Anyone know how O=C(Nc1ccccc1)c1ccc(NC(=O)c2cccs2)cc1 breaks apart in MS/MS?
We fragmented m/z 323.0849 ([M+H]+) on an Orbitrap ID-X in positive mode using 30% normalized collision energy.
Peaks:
{110.990, 8},{120.044, 2},{121.028, 12},{204.048, 8},{230.027, 100},{323.085, 23}
